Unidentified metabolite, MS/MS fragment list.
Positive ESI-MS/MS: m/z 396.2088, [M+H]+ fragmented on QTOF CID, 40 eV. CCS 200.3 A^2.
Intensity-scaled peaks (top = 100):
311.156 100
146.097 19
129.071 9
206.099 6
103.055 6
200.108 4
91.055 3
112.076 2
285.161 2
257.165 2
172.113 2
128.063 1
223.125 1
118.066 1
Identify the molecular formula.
C23H26FN3O2
Groups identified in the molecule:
amide; tertiary amine; benzene ring; piperidine; aryl fluoride
Structure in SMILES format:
O=C(Nc1ccc(F)cc1)C1CCN(C(C(=O)NC2CC2)c2ccccc2)CC1
